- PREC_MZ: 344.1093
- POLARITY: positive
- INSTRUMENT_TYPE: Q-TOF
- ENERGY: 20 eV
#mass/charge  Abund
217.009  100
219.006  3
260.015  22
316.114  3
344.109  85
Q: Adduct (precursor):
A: [M+H]+
Q: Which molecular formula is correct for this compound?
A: C16H22ClNO3S
Q: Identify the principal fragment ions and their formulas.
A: 260.015 C10H11ClNO3S+, 217.009 C9H10ClO2S+
Q: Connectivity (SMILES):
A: CCCC1(C(=O)NCc2cc(Cl)cc(S(=O)(=O)CC)c2)CC1
Q: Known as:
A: N-{[3-chloro-5-(ethanesulfonyl)phenyl]methyl}-1-propylcyclopropane-1-carboxamide
